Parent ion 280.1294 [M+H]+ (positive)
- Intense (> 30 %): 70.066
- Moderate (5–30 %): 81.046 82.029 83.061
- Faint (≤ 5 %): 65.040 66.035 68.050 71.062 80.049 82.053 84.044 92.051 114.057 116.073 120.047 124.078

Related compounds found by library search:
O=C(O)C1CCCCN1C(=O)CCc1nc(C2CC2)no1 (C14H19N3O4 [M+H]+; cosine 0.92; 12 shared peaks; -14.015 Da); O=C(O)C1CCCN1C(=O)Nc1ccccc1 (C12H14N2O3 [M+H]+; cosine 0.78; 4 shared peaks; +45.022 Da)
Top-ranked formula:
C13H17N3O4
Are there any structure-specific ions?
70.066 = pyrrolinium (proline/pyrrolidine immonium)
2D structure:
O=C(O)C1CCCN1C(=O)CCc1nc(C2CC2)no1
Which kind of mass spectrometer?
Bruker timsTOF Pro 2
Which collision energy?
60 eV
Collision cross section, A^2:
162.7
